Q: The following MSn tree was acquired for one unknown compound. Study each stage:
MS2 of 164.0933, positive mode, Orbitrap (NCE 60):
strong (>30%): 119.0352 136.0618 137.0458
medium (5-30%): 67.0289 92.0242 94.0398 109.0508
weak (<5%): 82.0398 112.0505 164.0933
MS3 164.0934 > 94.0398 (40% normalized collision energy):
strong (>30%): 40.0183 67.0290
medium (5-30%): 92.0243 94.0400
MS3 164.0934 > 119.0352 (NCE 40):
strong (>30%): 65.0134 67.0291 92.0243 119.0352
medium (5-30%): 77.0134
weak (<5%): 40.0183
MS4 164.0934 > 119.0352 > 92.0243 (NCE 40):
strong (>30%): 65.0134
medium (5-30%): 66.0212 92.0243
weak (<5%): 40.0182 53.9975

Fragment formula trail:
C7H10N5+ -(C2H7N)-> C5H3N4+ -(CHN)-> C4H2N3+
- Which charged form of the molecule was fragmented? [M+H]+
- Which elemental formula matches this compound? C7H9N5
- Assigned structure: CCn1cnc2c(N)ncnc21
- Assigned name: 9-Ethyladenine
